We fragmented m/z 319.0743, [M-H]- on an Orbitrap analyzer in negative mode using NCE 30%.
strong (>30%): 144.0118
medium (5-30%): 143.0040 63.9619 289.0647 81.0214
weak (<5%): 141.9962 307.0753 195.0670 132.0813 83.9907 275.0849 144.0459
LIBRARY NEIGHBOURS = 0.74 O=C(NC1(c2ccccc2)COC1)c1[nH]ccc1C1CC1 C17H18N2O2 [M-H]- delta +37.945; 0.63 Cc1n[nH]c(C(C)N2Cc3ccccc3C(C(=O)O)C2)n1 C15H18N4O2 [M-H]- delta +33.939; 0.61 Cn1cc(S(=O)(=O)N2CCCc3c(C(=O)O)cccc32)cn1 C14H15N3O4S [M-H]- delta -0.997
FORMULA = C15H16N2O4S
NEUTRAL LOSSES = CH2O (formaldehyde) to 289.0647
SMILES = Cn1cc(S(=O)(=O)N2CCCc3ccccc32)cc1C(=O)O
